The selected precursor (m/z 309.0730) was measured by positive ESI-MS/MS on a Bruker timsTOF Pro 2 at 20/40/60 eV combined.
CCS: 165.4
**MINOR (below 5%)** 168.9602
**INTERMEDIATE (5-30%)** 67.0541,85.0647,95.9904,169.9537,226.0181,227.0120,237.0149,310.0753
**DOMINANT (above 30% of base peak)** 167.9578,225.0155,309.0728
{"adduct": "[M+H]+", "neutral_mass": "308.0653", "fragments": "237.0149 C10H9N2OS2+, 225.0155 C9H9N2OS2+, 167.9578 C6H2NOS2+, 85.0647 C5H9O+, 67.0541 C5H7+", "formula": "C14H16N2O2S2", "rdbe": "8", "smiles": "C=CCn1c(SC2CCOCC2)nc2ccsc2c1=O"}
